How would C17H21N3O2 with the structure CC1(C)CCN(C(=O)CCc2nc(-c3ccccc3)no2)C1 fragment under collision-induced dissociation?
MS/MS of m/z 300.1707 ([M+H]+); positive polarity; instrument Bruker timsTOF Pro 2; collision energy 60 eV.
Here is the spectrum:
72.0448 48
77.0390 64
83.0860 92
84.0450 31
84.0810 28
98.0972 63
100.0402 100
100.1129 75
119.0614 40
126.0924 40
126.1284 49
154.1238 67
CCS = 176.1
